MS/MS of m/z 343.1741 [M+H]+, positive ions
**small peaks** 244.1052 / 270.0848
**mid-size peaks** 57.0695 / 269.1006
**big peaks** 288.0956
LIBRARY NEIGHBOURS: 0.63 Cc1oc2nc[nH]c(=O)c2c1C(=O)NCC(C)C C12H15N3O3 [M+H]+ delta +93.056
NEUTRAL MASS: 342.1667
FORMULA: C16H21F3N4O
FRAGMENTS: 269.1006 C12H12F3N4+, 244.1052 C11H13F3N3+, 57.0695 C4H9+
GROUPS: amide; pyrazole; pyrimidine; trifluoromethyl
SMILES: CC(C)CNC(=O)c1cc2nc(C(C)(C)C)cc(C(F)(F)F)n2n1
INSTRUMENT: Orbitrap ID-X
COLLISION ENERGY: NCE 45
